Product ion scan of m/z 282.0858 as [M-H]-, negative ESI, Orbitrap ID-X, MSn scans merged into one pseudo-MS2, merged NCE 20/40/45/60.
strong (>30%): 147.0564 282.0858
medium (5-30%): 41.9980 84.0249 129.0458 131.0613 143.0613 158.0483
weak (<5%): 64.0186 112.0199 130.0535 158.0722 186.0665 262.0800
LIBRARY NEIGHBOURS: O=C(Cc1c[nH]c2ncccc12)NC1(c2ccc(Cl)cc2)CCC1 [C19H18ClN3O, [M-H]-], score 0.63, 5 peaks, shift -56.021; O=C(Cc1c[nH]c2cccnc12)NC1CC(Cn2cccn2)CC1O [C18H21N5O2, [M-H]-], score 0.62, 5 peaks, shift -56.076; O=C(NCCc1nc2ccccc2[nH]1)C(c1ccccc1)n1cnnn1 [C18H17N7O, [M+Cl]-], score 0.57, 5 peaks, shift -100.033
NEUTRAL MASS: 283.0932
FORMULA: C13H12F3N3O
DIAGNOSTIC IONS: 41.9980 = cyanate
SMILES: O=C(Cc1c[nH]c2ncccc12)N1CC(C(F)(F)F)C1
